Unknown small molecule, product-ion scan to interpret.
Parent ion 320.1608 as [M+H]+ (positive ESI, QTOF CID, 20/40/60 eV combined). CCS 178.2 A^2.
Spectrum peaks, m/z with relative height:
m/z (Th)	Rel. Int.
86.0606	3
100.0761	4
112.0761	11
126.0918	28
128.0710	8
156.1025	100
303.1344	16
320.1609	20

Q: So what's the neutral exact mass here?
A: 319.1532
Q: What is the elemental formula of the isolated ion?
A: C16H22N3O4+
Q: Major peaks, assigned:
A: 303.1344 C16H19N2O4+, 156.1025 C8H14NO2+, 126.0918 C7H12NO+
Q: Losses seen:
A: H3N (ammonia) to 303.1344
Q: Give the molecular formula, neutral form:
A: C16H21N3O4
Q: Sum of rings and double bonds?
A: 8
Q: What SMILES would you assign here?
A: C1COC2COCCC2N1CC(=O)Nc1ccccc1C(N)=O
